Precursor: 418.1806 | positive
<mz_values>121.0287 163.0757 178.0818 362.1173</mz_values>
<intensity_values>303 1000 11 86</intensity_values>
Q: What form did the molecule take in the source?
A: [M+H]+
Q: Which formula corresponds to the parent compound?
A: C21H27N3O4S
Q: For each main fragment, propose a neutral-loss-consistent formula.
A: 362.1173 C17H20N3O4S+; 163.0757 C10H11O2+; 121.0287 C7H5O2+
Q: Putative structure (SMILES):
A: CC(C)Oc1ccc(C(=O)Nc2nc3c(s2)CN(C(=O)OC(C)(C)C)CC3)cc1
Q: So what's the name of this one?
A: autogramin-2
Q: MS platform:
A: Orbitrap ID-X
Q: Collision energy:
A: 30% (normalized)
